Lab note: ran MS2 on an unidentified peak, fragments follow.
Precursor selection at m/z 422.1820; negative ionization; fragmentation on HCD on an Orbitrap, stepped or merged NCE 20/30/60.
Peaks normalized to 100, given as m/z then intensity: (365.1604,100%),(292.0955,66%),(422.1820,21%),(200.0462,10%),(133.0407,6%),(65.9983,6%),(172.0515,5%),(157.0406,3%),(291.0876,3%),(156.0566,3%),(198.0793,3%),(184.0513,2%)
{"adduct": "[M-H]-", "formula": "C22H25N5O4", "groups": "alcohol; urea; pyridine", "smiles": "CNC(=O)Nc1cc(Oc2cncc(C)c2)c(-c2ccc(OCC(C)(C)O)nc2)cn1"}
